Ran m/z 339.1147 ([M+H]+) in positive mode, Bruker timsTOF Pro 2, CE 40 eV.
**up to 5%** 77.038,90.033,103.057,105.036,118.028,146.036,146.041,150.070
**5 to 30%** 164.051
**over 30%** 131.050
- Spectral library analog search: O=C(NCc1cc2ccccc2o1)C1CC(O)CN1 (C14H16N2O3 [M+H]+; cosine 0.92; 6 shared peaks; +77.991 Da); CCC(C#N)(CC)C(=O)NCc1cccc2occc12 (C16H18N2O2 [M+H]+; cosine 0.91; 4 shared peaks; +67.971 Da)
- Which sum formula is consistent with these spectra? C19H15FN2O3
- Which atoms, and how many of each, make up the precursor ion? C19H16FN2O3+
- Determine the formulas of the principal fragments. 164.051 C9H7FNO+, 131.050 C9H7O+
- Best-matching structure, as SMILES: O=C1CC(C(=O)NCc2cc3ccccc3o2)c2ccc(F)cc2N1
